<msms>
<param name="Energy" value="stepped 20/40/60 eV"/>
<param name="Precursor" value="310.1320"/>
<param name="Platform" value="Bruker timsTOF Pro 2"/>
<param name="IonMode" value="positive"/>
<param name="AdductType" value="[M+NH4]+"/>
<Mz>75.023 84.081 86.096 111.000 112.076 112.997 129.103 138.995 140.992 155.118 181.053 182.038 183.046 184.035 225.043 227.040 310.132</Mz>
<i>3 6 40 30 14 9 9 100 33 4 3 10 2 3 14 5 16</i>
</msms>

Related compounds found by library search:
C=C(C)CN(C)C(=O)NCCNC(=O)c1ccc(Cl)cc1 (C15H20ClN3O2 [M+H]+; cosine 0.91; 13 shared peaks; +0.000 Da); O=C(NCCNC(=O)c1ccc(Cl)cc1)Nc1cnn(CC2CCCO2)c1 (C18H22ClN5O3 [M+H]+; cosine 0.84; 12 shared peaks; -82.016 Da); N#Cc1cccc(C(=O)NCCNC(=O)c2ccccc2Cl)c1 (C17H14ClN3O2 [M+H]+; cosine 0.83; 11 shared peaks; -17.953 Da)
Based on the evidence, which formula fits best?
C15H17ClN2O2
Formula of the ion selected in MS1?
C15H21ClN3O2+
MS2 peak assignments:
182.038 C9H9ClNO+; 138.995 C7H4ClO+; 112.076 C6H10NO+; 111.000 C6H4Cl+; 86.096 C5H12N+
Q: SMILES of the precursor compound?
CCOc1cc(Cl)ccc1NC(=O)C1(C#N)CCCC1
Record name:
N-(4-chloro-2-ethoxyphenyl)-1-cyanocyclopentane-1-carboxamide
